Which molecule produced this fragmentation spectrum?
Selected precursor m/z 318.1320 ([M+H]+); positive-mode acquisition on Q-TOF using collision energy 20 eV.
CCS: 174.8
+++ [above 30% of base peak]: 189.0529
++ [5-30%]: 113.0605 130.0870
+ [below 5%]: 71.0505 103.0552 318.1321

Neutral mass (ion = [M+H]+): 318.1320 - 1.0073 = 317.1247 Da.
Taking C15H18F3NO3 from the 46 candidates at 10 ppm (+2.7 ppm error, RDBE 6).
What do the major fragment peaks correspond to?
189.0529 C9H8F3O+, loss of C6H11NO2
130.0870 C6H12NO2+, loss of C9H7F3O
113.0605 C6H9O2+, loss of C9H10F3NO
Spectrum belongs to 2-(oxolan-2-yl)-N-{1-[4-(trifluoromethoxy)phenyl]ethyl}acetamide (C15H18F3NO3); structure given as CC(NC(=O)CC1CCCO1)c1ccc(OC(F)(F)F)cc1.
